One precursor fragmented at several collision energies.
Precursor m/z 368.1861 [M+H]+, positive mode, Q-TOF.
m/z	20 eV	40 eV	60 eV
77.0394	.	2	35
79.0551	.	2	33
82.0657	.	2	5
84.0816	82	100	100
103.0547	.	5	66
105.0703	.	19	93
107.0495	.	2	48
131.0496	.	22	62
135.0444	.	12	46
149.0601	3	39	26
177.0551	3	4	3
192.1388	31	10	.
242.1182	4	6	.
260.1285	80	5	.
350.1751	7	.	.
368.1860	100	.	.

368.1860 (C22H26NO4+) dominates at low energy and 84.0816 (C5H10N+) at high energy.
Q: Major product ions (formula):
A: 260.1285 C15H18NO3+, 192.1388 C12H18NO+, 149.0601 C9H9O2+, 135.0444 C8H7O2+, 131.0496 C9H7O+, 107.0495 C7H7O+, 105.0703 C8H9+, 103.0547 C8H7+
Q: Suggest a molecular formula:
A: C22H25NO4
Q: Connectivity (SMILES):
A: C1CC(Oc2ccc(C)cc2)CCN1C(=O)CCc1ccc(C(=O)O)cc1
